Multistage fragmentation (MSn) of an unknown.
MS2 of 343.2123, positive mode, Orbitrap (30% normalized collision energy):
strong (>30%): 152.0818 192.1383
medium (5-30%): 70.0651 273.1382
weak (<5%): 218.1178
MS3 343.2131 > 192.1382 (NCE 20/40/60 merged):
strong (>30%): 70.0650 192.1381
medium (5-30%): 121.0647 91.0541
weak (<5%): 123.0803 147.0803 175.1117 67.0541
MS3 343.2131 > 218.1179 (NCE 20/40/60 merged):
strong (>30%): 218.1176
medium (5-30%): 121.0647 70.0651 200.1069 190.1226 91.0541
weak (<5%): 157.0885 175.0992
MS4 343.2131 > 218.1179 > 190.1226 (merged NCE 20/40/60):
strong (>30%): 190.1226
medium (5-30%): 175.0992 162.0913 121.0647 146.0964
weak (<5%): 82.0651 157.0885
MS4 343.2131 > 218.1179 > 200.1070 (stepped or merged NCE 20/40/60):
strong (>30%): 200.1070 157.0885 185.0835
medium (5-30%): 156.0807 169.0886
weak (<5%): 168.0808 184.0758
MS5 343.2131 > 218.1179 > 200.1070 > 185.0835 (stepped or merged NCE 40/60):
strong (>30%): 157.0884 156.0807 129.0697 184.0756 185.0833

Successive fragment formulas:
C19H27N4O2+ -(C7H9N3O)-> C12H18NO+
C19H27N4O2+ -(C6H11N3)-> C13H16NO2+ -(CO)-> C12H16NO+
C19H27N4O2+ -(C6H11N3)-> C13H16NO2+ -(H2O)-> C13H14NO+ -(CH3)-> C12H11NO+
1. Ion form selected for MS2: [M+H]+
2. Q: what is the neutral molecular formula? C19H26N4O2
3. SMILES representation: CCc1cc(NC(=O)N2CCCC2Cc2cccc(OC)c2)n(C)n1
